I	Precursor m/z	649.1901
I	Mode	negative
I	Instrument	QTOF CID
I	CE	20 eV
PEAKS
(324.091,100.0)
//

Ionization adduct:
[2M-H]-
Assigned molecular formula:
C15H19NO5S
What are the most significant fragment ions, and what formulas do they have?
324.091 C15H18NO5S-
